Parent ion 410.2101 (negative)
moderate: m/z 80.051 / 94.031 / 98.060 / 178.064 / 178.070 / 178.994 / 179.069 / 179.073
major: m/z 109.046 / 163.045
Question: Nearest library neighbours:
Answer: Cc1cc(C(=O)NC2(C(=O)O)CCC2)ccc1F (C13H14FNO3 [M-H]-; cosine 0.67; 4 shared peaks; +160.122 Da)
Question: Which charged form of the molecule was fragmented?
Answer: [M+HCOO]-
Question: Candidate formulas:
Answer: C19H28FN3O3 (+1.2 ppm), C9H26F3N9O3 (+2.3 ppm), C18H33ClFNO3 (-3.8 ppm), C16H29F6NO (-9.4 ppm); 35 CHNOPSFCl formulas within 10 ppm
Question: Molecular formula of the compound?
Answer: C19H28FN3O3
Question: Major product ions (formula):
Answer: 163.045 C9H6FNO-, 109.046 C7H6F-, 98.060 C5H8NO-, 80.051 C5H6N-
Question: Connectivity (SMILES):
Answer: Cc1ccc(C(C)NC(=O)N2CCCC(O)(CC(=O)N(C)C)C2)cc1F
Question: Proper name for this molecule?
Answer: 3-[(dimethylcarbamoyl)methyl]-N-[(1R)-1-(3-fluoro-4-methylphenyl)ethyl]-3-hydroxypiperidine-1-carboxamide
Question: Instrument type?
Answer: Bruker timsTOF Pro 2
Question: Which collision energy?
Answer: 60 eV
Question: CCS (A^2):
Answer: 198.3
